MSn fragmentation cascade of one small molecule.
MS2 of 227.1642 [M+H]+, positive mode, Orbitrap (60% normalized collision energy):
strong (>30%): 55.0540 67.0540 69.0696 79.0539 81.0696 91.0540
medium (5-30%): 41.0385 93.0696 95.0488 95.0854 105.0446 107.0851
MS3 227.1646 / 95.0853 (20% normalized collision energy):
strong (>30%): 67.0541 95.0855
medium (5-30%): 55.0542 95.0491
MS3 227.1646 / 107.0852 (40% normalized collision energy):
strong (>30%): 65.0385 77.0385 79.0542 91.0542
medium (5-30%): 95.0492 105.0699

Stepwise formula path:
C13H23O3+, minus C6H12O3 gives C7H11+
C13H23O3+, minus C5H12O3 gives C8H11+
Formula	C13H22O3
Smiles	C(C)(O)C(C)CCCCCC1C=CC(=O)O1
Name	(2S)-2-[(6S)-7-hydroxy-6-methyloctyl]-2H-furan-5-one
